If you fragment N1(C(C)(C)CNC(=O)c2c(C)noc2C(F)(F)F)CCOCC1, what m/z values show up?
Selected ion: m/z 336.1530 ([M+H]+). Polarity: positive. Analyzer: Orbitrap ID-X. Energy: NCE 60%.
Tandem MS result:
Major (30-100%) at m/z 88.0754 [C4H10NO+] / 126.0182 / 128.0139 / 178.0109 [C6H3F3NO2+] / 239.0629 [C11H9F2N2O2+].
Moderate (5-30%) at m/z 60.0241 / 70.0648 [C4H8N+] / 178.0335.
